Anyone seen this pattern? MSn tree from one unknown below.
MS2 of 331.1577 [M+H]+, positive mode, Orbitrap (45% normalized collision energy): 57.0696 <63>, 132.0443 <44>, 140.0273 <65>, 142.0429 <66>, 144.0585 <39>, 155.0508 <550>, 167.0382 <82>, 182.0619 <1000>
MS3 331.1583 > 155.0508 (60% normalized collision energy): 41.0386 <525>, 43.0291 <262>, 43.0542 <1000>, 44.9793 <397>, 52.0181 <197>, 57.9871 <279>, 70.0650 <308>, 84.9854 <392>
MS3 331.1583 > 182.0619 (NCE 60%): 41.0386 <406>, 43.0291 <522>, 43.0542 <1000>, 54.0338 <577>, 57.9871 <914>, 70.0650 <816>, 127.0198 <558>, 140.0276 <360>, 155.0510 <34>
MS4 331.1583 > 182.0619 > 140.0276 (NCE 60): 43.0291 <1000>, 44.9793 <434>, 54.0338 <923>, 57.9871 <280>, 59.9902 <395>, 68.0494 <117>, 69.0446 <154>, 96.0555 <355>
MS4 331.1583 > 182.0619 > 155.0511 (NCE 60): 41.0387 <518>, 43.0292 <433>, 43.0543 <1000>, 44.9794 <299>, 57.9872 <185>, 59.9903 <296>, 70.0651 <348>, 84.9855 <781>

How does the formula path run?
C17H23N4OS+ -(C10H13O)-> C7H10N4S+ -(C2H4N)-> C5H6N3S+
C17H23N4OS+ -(C10H13O)-> C7H10N4S+ -(CHN)-> C6H9N3S+
Formula	C17H22N4OS
Smiles	CC(C)c1nnc2sc(COc3ccc(C(C)(C)C)cc3)nn12
